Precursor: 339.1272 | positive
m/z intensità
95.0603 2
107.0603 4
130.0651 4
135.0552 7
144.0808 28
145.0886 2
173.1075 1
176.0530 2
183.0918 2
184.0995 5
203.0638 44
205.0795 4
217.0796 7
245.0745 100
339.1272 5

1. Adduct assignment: [M+H]+
2. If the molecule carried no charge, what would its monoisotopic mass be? 338.1201
3. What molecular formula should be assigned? C18H18N4OS
4. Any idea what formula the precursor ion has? C18H19N4OS+
5. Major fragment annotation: 245.0745 C13H13N2OS+; 203.0638 C11H11N2S+; 135.0552 C7H7N2O+
6. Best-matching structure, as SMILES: Cc1nc(SCC(=O)Nc2ccccn2)n(-c2ccccc2)c1C
7. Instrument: Orbitrap ID-X
8. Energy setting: NCE 15/20/60 merged
